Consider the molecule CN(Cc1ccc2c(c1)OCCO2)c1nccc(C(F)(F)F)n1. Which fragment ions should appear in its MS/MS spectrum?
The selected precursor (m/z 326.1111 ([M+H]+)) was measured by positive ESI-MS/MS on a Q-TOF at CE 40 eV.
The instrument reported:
s (30-100%): [149.060	190.059]
m (5-30%): [121.065	123.044	170.053]
w (0-5%): [77.039	163.048	169.045]
